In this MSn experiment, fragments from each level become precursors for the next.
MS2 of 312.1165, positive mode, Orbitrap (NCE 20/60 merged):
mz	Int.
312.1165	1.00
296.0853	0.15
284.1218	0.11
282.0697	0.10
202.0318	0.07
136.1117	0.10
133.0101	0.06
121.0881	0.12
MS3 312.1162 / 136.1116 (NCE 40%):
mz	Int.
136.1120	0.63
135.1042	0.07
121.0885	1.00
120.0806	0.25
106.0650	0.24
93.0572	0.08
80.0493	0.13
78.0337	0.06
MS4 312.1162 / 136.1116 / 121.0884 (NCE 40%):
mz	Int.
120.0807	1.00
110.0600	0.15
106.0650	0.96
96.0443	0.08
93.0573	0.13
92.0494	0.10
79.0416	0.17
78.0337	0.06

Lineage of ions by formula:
C17H18N3OS+, minus C8H4N2OS gives C9H14N+, minus CH3 gives C8H11N+
Ion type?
[M+H]+
Suggest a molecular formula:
C17H17N3OS
Translate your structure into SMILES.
CC(C)(C)c1cc(C(=O)Nc2nc3ccccc3s2)ccn1
Name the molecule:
N-(1,3-benzothiazol-2-yl)-2-tert-butylpyridine-4-carboxamide
